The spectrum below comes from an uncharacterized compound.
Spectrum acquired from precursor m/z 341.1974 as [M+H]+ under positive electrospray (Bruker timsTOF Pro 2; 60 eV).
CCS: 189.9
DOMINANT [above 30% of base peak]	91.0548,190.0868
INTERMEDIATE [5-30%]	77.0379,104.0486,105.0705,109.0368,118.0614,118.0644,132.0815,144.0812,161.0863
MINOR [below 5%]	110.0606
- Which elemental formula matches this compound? C19H24N4O2
- Which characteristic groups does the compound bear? amide, aniline nitrogen, benzene ring, morpholine, imidazole
- Putative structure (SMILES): O=C(NC1CCCC1n1ccnc1)c1ccc(N2CCOCC2)cc1
- What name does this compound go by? N-[2-(1H-imidazol-1-yl)cyclopentyl]-4-(morpholin-4-yl)benzamide
